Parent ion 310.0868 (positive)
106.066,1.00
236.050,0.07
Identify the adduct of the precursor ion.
[M+H]+
Enter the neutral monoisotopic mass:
309.0783
Formula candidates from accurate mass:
C10H16FN3O5S (+0.2 ppm), C15H17Cl2N3 (-1.4 ppm), C10H13F6NO3 (-1.4 ppm), C13H15N3O4S (+3.9 ppm), C12H18Cl2FN3O (-5.1 ppm); 58 CHNOPSFCl formulas within 10 ppm
Suggest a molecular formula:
C13H15N3O4S
What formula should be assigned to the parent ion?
C13H16N3O4S+
Which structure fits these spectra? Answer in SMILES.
CC(Cc1ccc(NS(=O)(=O)c2c[nH]cn2)cc1)C(=O)O
Name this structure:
3-[4-(1H-imidazole-4-sulfonamido)phenyl]-2-methylpropanoic acid
Which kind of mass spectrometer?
Bruker timsTOF Pro 2
Energy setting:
40 eV
CCS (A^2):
165.6
